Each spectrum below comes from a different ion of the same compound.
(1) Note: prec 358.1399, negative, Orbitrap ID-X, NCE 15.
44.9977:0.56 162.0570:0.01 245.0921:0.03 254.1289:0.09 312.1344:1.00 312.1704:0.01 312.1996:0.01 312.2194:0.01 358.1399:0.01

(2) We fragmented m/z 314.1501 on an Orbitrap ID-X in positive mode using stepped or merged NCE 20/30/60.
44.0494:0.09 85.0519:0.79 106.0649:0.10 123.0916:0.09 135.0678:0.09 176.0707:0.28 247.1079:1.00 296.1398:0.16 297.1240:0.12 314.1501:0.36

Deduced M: 313.1417 from 358.1399 as [M+HCOO]-; 313.1428 from 314.1501 as [M+H]+.
Question: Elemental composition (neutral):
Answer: C17H19N3O3
Question: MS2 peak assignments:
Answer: from the [M+H]+ precursor, 297.1240 C17H17N2O3+; 296.1398 C17H18N3O2+; 247.1079 C13H15N2O3+; 176.0707 C10H10NO2+; 85.0519 C4H7NO+
Question: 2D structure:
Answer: c1cccn1CCNC(=O)COc1ccc2c(c1)NC(=O)CC2
